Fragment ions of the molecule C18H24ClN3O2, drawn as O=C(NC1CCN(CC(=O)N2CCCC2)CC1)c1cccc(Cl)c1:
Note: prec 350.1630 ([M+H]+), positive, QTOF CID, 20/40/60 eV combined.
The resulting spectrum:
M/Z = 110.9998 138.9949 208.0527 251.0951 350.1639
RA = 29 95 58 54 100
